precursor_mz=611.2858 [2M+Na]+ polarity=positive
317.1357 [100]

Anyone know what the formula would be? C17H18N4O. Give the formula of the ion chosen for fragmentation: C34H36N8NaO2+. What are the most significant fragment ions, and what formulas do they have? 317.1357 C17H18N4NaO+. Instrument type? Bruker timsTOF Pro 2. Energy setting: 20 eV.
